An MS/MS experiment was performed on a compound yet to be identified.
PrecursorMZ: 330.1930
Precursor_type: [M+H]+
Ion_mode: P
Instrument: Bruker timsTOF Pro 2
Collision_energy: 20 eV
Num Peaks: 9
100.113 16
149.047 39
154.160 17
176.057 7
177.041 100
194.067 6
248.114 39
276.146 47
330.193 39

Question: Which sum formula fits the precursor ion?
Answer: C17H24N5O2+
Question: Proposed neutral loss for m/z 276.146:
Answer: C4H6
Question: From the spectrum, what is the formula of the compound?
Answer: C17H23N5O2
Question: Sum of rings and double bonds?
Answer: 9
Question: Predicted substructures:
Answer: amide, pyrazole
Question: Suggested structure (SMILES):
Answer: O=C(Cn1ncn2nccc2c1=O)N(CC1CC1)C1CCCCC1
